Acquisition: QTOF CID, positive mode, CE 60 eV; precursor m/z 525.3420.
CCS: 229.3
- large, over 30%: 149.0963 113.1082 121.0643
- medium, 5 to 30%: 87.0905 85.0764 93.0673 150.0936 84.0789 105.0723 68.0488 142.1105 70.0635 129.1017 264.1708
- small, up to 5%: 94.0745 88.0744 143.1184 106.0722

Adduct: [2M+H]+. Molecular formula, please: C15H22N2O2. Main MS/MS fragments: 149.0963 C10H13O+; 121.0643 C8H9O+; 113.1082 C6H13N2+. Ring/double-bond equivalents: 6. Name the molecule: 2-(2-ethylphenoxy)-1-(piperazin-1-yl)propan-1-one. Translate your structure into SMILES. CCc1ccccc1OC(C)C(=O)N1CCNCC1.
